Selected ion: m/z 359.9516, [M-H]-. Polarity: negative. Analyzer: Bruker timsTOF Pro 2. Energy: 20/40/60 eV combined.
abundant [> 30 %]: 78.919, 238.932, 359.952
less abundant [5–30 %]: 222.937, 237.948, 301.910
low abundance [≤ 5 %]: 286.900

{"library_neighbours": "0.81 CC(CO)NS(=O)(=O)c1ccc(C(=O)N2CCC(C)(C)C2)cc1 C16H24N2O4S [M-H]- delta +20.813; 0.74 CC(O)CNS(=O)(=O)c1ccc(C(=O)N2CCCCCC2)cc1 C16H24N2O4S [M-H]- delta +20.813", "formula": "C10H11BrF3NO3S", "fragments": "301.910 C7H4BrF3NO2S-; 286.900 C7H3BrF3O2S-; 222.937 C7H3BrF3-; 78.919 Br-", "diagnostic_ions": "78.919 = bromide", "smiles": "CC(CO)NS(=O)(=O)c1ccc(Br)c(C(F)(F)F)c1"}
